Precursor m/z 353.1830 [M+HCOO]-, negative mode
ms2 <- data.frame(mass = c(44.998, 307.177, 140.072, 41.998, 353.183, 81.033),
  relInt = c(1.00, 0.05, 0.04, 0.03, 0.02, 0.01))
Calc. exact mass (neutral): 308.1848
Candidate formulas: C15H24N4O3 (-0.1 ppm), C13H26F2N4S (+0.6 ppm), C15H32O2S2 (+1.4 ppm); 7 CHNOPSFCl formulas within 5 ppm
What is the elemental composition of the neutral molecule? C15H24N4O3
Peak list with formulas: 307.177 C15H23N4O3-, 140.072 C7H10NO2-
What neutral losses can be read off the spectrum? CH2O2 (formic acid from the adduct) to 307.177
Structure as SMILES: O=C(Nc1cnn(CC2CCCO2)c1)NC1CCC(O)CC1
Instrument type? Orbitrap ID-X, MSn scans merged into one pseudo-MS2
Energy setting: merged NCE 15/20/40/60
